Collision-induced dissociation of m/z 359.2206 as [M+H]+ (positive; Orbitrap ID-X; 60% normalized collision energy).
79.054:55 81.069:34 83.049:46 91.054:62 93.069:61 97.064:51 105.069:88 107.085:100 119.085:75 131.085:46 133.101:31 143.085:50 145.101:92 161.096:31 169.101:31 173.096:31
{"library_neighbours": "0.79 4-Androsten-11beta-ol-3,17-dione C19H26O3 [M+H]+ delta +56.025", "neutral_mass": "358.2144", "candidate_formulas": "C17H31ClN4O2 (-0.6 ppm), C12H28F2N6O4 (-1.9 ppm), C22H30O4 (-3.0 ppm); 17 CHNOPSFCl formulas within 5 ppm", "formula": "C22H30O4", "class": "Lipids and lipid-like molecules > Steroids and steroid derivatives > Androstane steroids", "smiles": "CC12CCC(=O)C=C1C=CC1C2CCC2(C)C1CCC2(O)CCC(=O)O", "name": "Canrenoic acid"}
